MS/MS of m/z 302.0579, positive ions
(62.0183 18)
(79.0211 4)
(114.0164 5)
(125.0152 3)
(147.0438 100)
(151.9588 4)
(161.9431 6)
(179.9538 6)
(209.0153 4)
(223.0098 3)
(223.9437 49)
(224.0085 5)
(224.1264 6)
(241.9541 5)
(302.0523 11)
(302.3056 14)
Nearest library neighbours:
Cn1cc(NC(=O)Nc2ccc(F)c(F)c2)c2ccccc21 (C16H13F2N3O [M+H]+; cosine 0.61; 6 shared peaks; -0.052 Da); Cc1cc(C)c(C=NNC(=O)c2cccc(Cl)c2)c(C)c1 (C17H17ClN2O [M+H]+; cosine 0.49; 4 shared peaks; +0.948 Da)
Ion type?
[M+H]+
Determine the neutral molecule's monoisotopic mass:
301.0506
Suggest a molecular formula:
C16H12ClNO3
Instrument:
Orbitrap ID-X
Collision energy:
NCE 20
